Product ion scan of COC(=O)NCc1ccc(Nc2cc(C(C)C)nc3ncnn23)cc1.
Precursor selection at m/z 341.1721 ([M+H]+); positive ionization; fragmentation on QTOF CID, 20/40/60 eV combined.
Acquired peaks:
{"MZ": [341.1725, 266.1402, 309.1459, 254.1404, 95.0353, 250.1090, 137.0826, 293.1147, 151.0984, 251.1156, 97.0510, 294.1209, 85.0510, 131.0608, 223.0969, 224.1095, 225.1104, 238.1089, 239.1176],
 "intensity": [100, 41, 33, 25, 23, 12, 10, 8, 7, 6, 5, 5, 3, 3, 3, 3, 3, 2, 2]}
Ion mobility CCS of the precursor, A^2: 188.5
